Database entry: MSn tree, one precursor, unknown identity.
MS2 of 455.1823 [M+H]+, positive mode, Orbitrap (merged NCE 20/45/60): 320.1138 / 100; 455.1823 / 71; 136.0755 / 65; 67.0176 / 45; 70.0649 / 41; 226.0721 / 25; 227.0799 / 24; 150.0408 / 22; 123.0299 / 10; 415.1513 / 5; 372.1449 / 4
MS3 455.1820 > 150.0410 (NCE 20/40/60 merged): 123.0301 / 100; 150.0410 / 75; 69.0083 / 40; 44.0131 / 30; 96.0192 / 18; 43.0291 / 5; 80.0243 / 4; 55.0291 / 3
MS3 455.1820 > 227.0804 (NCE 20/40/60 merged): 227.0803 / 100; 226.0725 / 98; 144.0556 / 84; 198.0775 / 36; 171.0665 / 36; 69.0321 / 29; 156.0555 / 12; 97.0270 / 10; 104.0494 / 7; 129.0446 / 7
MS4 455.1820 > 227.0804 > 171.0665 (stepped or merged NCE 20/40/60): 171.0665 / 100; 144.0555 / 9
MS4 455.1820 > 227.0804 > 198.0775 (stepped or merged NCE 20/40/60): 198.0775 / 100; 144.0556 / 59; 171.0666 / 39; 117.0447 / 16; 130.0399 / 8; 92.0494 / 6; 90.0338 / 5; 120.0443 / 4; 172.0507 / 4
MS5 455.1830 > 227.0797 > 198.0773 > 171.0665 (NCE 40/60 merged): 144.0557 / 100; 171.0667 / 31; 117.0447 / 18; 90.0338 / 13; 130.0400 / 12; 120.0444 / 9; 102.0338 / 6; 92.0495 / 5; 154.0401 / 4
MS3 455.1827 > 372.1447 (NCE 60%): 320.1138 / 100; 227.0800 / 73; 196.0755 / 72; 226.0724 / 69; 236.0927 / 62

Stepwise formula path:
C25H23N6O3+ -(C20H19NO2)-> C5H4N5O+
C25H23N6O3+ -(C14H14NO2)-> C11H9N5O+ -(CHO)-> C10H8N5+ -(CHN)-> C9H7N4+
C25H23N6O3+ -(C4H5NO)-> C21H18N5O2+
1. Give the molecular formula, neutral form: C25H22N6O3
2. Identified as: Tirabrutinib
3. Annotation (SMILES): CC#CC(=O)N1CCC(n2c(=O)n(-c3ccc(Oc4ccccc4)cc3)c3c(N)ncnc32)C1
